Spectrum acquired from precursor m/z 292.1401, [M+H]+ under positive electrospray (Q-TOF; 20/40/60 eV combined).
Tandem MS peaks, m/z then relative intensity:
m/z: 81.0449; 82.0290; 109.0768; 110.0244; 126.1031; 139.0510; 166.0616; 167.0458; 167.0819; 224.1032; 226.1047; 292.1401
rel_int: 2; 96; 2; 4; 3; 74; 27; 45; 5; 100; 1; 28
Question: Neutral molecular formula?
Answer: C13H17N5O3
Question: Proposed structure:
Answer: CC(Cn1cccn1)NC(=O)Cn1ccc(=O)n(C)c1=O
